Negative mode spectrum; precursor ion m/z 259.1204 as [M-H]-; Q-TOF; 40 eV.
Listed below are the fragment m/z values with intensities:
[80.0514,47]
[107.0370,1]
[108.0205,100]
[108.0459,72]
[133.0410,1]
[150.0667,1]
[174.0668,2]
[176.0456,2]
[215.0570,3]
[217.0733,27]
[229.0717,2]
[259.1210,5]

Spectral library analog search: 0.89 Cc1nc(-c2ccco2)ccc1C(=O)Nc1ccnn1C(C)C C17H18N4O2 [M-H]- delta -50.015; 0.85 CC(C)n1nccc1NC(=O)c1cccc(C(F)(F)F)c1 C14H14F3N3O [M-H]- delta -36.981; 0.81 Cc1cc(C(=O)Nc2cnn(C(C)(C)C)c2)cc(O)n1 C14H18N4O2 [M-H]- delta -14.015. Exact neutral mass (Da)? 260.1273. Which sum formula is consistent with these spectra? C13H16N4O2. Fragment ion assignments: 108.0459 C6H6NO-; 108.0205 C4H2N3O-; 80.0514 C5H6N-. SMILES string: Cc1cc(C(=O)Nc2ccnn2C(C)C)cc(O)n1.
